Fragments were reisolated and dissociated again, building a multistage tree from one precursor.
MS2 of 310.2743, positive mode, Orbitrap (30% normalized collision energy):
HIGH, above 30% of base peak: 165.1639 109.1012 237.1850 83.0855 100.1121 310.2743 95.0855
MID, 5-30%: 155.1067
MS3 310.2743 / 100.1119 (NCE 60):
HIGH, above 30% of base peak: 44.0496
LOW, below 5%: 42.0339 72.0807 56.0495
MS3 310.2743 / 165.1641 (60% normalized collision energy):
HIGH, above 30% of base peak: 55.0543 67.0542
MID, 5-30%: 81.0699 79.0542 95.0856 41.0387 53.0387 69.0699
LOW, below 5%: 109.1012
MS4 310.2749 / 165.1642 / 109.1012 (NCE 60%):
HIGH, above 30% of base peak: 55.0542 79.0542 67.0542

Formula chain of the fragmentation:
C19H36NO2+, minus C13H22O2 gives C6H14N+
C19H36NO2+, minus C7H15NO2 gives C12H21+, minus C4H8 gives C8H13+
Question: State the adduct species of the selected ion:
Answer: [M+H]+
Question: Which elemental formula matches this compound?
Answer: C19H35NO2
Question: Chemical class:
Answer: Carboxylic acids and derivatives / Carboxylic acid derivatives
Question: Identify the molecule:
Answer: dicyclomine
Question: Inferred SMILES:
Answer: CCN(CC)CCOC(=O)C1(C2CCCCC2)CCCCC1
